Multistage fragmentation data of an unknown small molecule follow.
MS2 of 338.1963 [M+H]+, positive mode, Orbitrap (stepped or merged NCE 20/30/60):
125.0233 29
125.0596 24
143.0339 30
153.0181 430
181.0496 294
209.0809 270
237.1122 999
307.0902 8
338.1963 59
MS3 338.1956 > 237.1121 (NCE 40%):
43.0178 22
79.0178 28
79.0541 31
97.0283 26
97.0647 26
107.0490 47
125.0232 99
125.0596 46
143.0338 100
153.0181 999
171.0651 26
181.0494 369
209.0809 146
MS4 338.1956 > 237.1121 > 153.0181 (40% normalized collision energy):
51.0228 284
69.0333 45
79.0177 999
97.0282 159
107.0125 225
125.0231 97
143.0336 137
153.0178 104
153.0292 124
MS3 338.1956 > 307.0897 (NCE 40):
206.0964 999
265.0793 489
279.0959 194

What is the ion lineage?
C18H28NO5+ -(C5H11NO)-> C13H17O4+
Q: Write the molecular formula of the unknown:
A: C18H27NO5
Q: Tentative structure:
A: CCOc1cc(C(=O)NCC2CCCO2)cc(OCC)c1OCC
Q: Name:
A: 3,4,5-triethoxy-N-(tetrahydro-2-furanylmethyl)benzamide
